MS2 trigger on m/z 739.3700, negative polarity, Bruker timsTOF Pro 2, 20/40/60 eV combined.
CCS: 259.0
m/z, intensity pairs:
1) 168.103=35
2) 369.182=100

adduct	[2M-H]-
formula	C21H26N2O4
smiles	C1(=O)Nc2ccccc2CC1CCC(=O)N1C(C(=O)O)CC2CCCCC21
